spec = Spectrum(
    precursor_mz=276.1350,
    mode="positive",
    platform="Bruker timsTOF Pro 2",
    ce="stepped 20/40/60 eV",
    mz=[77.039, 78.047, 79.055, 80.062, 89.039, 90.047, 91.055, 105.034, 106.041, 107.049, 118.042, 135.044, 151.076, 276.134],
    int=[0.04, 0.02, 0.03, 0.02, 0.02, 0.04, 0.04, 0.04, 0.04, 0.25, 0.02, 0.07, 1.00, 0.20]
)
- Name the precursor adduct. [M+H]+
- formula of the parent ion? C14H18N3O3+
- Fragment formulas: 151.076 C9H11O2+; 135.044 C8H7O2+; 107.049 C7H7O+; 106.041 C5H4N3+; 105.034 C7H5O+; 91.055 C7H7+; 90.047 C7H6+; 77.039 C6H5+
- Loss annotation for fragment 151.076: C5H7N3O
- Any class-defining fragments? 107.049 = hydroxybenzyl; 91.055 = benzyl/tropylium; 77.039 = phenyl
- Empirical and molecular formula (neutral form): C14H17N3O3
- Unsaturation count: 8
- Output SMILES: COc1ccc(CN(C)c2cc(O)ncn2)cc1OC
